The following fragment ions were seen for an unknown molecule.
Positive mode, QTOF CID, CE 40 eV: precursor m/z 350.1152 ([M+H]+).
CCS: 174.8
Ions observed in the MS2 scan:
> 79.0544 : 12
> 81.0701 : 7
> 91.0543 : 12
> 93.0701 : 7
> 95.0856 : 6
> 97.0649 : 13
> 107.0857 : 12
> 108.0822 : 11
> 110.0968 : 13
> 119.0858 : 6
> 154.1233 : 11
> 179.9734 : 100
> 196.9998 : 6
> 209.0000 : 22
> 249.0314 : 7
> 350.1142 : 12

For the [M+H]+ case the neutral comes to 350.1152 - 1.0073 = 349.1079 Da.
10 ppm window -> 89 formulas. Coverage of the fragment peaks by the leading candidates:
C13H21Cl2N5O2 +2.0 ppm, 100%
C14H18F3N3O2S +2.1 ppm, 100%
C12H21ClN5O3P +2.5 ppm, 100%
C12H15N9O2S +2.8 ppm, 100%
C11H17ClFN7O3 +4.0 ppm, 100%
Equal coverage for C14H18F3N3O2S and C13H21Cl2N5O2 in the MS/MS; the formula we report is C14H18F3N3O2S (+2.1 ppm, RDBE 6).
Fragment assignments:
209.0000 C6H4F3N2OS+, loss of C8H15NO
179.9734 C5HF3NOS+, loss of C9H18N2O
110.0968 C7H12N+, loss of C7H7F3N2O2S
97.0649 C6H9O+, loss of C8H10F3N3OS
91.0543 C7H7+, loss of C7H12F3N3O2S
Structural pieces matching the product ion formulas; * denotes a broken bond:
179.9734 *C(=O)c1csc(C(F)(F)F)n1
97.0649 *CC1(*)CCOCC1
Solution: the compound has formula C14H18F3N3O2S and SMILES C1CC2(CCO1)CN(C(=O)c1csc(C(F)(F)F)n1)CC2CN.
